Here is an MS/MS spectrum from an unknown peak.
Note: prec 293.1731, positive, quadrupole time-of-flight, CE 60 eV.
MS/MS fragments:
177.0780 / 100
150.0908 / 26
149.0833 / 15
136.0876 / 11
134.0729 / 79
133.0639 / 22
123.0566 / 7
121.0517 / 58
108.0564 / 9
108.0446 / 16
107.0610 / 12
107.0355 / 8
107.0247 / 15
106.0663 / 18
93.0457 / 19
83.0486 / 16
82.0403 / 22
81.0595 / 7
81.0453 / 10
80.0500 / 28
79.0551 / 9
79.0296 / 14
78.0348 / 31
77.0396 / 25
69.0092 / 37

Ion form [M+H]+; neutral M computed as 293.1731 - 1.0073 = 292.1658.
Only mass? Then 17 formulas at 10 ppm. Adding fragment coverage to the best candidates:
C13H20N6O2 +3.6 ppm, 100%
C17H24O4 -5.6 ppm, 46%
C12H24N2O6 +8.2 ppm, 46%
C8H18F2N10 -8.8 ppm, 66%
C14H25FO5 -9.5 ppm, 43%
Evidence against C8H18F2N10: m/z 69.0092 is matched only by C2HN2O+ from C13H20N6O2.
Fragment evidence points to C13H20N6O2; deviation +3.6 ppm, 7 rings plus double bonds.
Identify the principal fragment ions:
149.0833 C7H9N4+, loss of C6H12N2O2
134.0729 C7H8N3+, loss of C6H13N3O2
121.0517 C5H5N4+, loss of C8H16N2O2
107.0610 C6H7N2+, loss of C7H14N4O2
107.0247 C5H3N2O+, loss of C8H18N4O
93.0457 C5H5N2+, loss of C8H16N4O2
82.0403 C3H4N3+, loss of C10H17N3O2
79.0296 C4H3N2+, loss of C9H18N4O2
69.0092 C2HN2O+, loss of C11H20N4O
Taken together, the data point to COCc1nc2n(n1)CCCC2Nc1nc(C(C)C)no1 (C13H20N6O2).
